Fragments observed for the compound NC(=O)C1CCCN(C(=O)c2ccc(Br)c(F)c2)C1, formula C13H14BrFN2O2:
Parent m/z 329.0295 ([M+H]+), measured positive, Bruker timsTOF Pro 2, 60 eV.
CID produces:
172.9399 (100, C6H3BrF+), 200.9388 (67), 94.0220 (15, C6H3F+), 152.9337 (3, C6H2Br+), 190.9498 (2)
CCS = 162.2
